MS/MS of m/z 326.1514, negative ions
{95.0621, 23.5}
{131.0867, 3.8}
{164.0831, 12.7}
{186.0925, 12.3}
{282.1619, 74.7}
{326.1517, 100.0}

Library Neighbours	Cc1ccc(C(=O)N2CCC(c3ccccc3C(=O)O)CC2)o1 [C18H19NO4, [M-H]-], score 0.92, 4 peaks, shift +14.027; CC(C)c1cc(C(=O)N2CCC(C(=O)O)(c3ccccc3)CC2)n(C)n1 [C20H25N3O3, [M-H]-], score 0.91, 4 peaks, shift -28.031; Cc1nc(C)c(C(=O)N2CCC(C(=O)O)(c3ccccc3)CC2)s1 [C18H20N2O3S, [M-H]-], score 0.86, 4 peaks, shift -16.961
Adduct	[M-H]-
Neutral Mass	327.1583
Candidate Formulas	C18H21N3O3 (+1.2 ppm), C12H22N7O2P (+4.3 ppm), C11H18FN9O2 (+5.9 ppm), C14H17N9O (+9.4 ppm); 38 CHNOPSFCl formulas within 10 ppm
Formula	C18H21N3O3
Fragments	282.1619 C17H20N3O-, 164.0831 C8H10N3O-, 95.0621 C5H7N2-
Smiles	C1CN(C(=O)c2ccn(CC)n2)CCC1c1ccccc1C(=O)O
Instrument	Bruker timsTOF Pro 2
Collision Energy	20/40/60 eV combined
Ccs	191.7
